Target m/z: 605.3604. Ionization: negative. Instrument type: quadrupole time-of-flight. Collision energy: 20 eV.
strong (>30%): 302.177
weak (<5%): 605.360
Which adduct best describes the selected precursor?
[2M-H]-
Mass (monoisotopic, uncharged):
303.1834
Best-fit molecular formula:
C18H25NO3
